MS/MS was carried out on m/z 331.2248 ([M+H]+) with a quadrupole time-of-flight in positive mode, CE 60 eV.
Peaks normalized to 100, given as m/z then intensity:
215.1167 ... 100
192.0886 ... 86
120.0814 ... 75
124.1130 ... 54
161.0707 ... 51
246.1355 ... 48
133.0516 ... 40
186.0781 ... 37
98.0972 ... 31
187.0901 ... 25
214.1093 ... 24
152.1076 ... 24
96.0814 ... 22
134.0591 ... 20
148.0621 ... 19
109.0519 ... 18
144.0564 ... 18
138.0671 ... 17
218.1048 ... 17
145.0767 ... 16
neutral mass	330.2168
formula	C17H26N6O
smiles	COCc1cc(N2CCCC2CN2CCCCC2)n2ncnc2n1
